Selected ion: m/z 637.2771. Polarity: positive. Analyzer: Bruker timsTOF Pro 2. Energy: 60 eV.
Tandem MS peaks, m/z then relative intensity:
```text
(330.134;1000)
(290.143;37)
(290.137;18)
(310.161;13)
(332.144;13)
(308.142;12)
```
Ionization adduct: [2M+Na]+. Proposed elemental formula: C17H17N5O.
